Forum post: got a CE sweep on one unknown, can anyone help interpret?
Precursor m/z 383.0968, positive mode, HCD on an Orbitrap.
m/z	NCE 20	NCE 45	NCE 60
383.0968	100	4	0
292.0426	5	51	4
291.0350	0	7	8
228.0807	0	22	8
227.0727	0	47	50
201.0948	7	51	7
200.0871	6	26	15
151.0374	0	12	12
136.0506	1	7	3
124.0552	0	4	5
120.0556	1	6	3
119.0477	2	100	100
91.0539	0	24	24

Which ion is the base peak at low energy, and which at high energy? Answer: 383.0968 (C19H16FN4O2S+) and 119.0477 (C6H5N3+), respectively.
adduct	[M+H]+
fragments	201.0948 C13H12FN+, 200.0871 C13H11FN+, 119.0477 C6H5N3+, 91.0539 C7H7+
formula	C19H15FN4O2S
smiles	O=S(=O)(c1ccc2nncn2c1)N(Cc1ccccc1)c1cccc(F)c1
name	N-BENZYL-N-(3-FLUOROPHENYL)-[1,2,4]TRIAZOLO[4,3-A]PYRIDINE-6-SULFONAMIDE
